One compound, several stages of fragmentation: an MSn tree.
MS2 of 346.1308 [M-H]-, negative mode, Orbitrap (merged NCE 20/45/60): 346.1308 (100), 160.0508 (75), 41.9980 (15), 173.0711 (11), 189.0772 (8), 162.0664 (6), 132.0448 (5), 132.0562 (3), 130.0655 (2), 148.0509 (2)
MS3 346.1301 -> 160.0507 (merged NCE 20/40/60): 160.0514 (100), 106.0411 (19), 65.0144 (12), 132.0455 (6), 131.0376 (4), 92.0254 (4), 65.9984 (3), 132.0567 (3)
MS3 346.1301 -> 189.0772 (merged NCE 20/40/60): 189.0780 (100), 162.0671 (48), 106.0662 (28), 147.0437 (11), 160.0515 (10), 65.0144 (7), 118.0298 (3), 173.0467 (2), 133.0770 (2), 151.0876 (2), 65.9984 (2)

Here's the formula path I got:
C19H16N5O2- -(C11H10N2O)-> C8H6N3O-
C19H16N5O2- -(C10H7NO)-> C9H9N4O-
formula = C19H17N5O2
smiles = O=C(Cc1c[nH]c2ccccc12)N1CCc2nc3cc[nH]n3c(=O)c2C1
